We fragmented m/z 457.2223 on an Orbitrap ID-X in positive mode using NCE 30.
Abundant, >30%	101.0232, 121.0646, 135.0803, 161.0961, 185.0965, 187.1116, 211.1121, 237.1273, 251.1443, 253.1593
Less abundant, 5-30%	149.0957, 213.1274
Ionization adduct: [M+H-H2O]+
What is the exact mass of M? 474.2254
Write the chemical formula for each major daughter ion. 253.1593 C18H21O+, 211.1121 C15H15O+, 161.0961 C11H13O+, 135.0803 C9H11O+, 101.0232 C4H5O3+
Composition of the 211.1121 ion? C15H15O+
Neutral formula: C26H34O8
Determine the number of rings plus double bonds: 10
Which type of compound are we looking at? Lipids and lipid-like molecules > Steroids and steroid derivatives > Pregnane steroids
2D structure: CC1CC2C(C(O)CC3(C)C2CCC3(O)C(=O)COC(=O)CCC(=O)O)C2(C)C=CC(=O)C=C12
Proper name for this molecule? Methylprednisolone hemisuccinate
